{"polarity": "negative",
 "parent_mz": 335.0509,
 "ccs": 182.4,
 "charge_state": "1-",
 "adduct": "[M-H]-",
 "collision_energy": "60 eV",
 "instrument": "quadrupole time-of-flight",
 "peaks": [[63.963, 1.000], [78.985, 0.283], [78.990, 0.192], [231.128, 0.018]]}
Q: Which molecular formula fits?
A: C15H13FN2O4S
Q: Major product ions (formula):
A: 78.985 CH3O2S-, 63.963 O2S-
Q: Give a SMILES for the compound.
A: Cc1cc(-c2noc(-c3ccc(CS(C)(=O)=O)o3)n2)ccc1F
